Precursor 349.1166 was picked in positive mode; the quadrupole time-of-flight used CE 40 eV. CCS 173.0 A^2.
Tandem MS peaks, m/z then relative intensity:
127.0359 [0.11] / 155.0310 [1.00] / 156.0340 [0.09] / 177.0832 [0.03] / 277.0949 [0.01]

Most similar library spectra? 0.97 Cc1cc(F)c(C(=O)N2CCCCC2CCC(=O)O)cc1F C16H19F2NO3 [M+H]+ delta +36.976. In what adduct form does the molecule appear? [M+H]+. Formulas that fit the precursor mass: C13H27ClFO3PS (+0.6 ppm), C18H15F3N2O2 (+2.2 ppm), C8H19F3N8S2 (-9.5 ppm); 98 CHNOPSFCl formulas within 10 ppm. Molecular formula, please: C18H15F3N2O2. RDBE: 11. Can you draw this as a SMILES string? Cc1cc(C(=O)N2CCC(=O)N(C)c3cc(F)ccc32)c(F)cc1F.
